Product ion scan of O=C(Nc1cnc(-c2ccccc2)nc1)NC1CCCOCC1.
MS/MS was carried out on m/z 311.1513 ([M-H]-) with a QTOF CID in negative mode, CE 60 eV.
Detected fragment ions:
large, over 30%: 143.062 170.073 [C10H8N3-]
medium, 5 to 30%: 116.051
